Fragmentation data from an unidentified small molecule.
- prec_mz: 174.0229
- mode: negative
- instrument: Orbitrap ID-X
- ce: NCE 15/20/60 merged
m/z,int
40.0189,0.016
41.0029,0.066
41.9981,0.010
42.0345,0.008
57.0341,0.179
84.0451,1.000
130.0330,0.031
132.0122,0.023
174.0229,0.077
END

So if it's [M-H]-, the molecule itself is 174.0229 + 1.0073 = 175.0302 Da.
5 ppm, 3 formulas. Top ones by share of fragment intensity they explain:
C6H9NO3S -0.8 ppm, 100%
C4H3F2N5O -2.2 ppm, 9%
C7H2FN5 +4.3 ppm, 2%
Assigning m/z 84.0451 as C4H6NO- works for C6H9NO3S; the same peak has no subformula in C4H3F2N5O.
The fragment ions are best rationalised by C6H9NO3S (delta -0.8 ppm, RDBE 3).
The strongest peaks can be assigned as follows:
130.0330 C5H8NOS-, loss of carbon dioxide (CO2)
84.0451 C4H6NO-, loss of C2H2O2S
57.0341 C3H5O-, loss of C3H3NO2S
41.0029 C2HO-, loss of C4H7NO2S
Fragmentation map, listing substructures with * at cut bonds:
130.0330 *C1CSCN1C(C)=O
Conclusion: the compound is CC(=O)N1CSCC1C(=O)O, formula C6H9NO3S.
Stereochemistry: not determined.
